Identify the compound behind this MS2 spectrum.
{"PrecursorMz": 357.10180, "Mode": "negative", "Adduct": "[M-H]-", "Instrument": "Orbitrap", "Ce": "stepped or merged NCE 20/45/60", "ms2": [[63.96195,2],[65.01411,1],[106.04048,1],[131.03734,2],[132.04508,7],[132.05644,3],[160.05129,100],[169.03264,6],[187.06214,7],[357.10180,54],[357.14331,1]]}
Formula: C17H18N4O3S
Smiles: CCc1ccccc1S(=O)(=O)N1CCc2nc3cc[nH]n3c(=O)c2C1
